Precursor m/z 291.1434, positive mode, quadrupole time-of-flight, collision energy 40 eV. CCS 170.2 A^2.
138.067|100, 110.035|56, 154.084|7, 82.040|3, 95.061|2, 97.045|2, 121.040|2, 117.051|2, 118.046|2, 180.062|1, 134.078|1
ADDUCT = [M+H]+
NEUTRAL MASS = 290.1354
FORMULA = C12H17F3N4O
FRAGMENTS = 154.084 C6H11F3N+; 138.067 C6H8N3O+; 110.035 C4H4N3O+
SMILES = CCn1cc(NC(=O)N2CCC(C(F)(F)F)CC2)cn1
